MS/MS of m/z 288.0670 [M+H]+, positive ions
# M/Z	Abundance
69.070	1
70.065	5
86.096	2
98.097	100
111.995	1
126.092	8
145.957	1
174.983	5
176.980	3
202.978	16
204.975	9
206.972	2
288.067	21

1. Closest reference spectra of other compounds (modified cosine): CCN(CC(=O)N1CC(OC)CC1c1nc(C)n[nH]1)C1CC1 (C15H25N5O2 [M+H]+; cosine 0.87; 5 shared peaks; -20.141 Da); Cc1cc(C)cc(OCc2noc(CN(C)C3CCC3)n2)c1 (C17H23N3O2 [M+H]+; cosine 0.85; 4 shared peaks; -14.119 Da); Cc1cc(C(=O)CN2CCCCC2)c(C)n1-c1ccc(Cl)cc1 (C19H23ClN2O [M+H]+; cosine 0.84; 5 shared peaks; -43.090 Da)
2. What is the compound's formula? C12H15Cl2N3O
3. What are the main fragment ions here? 202.978 C7H5Cl2N2O+, 126.092 C7H12NO+, 98.097 C6H12N+
4. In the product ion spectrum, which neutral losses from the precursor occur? C5H11N (piperidine) to 202.978
5. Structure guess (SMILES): O=C(CN1CCCCC1)Nc1ncc(Cl)cc1Cl
6. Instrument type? Bruker timsTOF Pro 2
7. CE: 20/40/60 eV combined
8. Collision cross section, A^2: 164.9
